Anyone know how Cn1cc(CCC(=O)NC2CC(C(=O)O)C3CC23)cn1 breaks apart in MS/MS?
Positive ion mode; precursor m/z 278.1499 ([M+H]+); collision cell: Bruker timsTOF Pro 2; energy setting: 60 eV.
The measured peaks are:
Major [>30%] | 95.061,77.039,79.055
Moderate [5-30%] | 81.070
Minor [<5%] | 109.077
